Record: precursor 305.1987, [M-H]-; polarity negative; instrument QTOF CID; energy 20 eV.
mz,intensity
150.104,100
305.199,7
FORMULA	C16H26N4O2
SMILES	COC1CCC(NC(=O)N2CCCCC2c2cc[nH]n2)CC1
NAME	N-(4-methoxycyclohexyl)-2-(1H-pyrazol-3-yl)piperidine-1-carboxamide
